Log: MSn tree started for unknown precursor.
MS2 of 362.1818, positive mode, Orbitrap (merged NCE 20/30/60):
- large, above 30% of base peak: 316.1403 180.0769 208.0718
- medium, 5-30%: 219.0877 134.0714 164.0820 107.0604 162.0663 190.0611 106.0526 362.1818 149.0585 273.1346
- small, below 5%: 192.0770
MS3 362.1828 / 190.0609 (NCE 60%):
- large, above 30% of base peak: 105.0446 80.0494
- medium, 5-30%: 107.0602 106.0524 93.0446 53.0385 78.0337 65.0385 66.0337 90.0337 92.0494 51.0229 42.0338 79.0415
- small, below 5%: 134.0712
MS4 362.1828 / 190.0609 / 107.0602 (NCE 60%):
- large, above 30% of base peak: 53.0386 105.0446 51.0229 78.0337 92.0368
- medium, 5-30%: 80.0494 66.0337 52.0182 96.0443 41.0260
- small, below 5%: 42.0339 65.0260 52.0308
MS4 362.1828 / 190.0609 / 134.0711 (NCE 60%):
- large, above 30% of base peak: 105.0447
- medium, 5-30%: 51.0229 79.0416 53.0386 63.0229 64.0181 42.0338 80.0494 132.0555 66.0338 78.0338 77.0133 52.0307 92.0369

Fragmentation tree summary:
C17H24N5O4+, minus C8H16N2O2 gives C9H8N3O2+, minus C3HNO2 gives C6H7N2+
C17H24N5O4+, minus C8H16N2O2 gives C9H8N3O2+, minus C2O2 gives C7H8N3+
- Which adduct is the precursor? [M+H]+
- Top-ranked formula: C17H23N5O4
- Proposed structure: CCOC(=O)NC1CCN(C(=O)c2cc(C)nc3c2c(=O)[nH]n3C)CC1
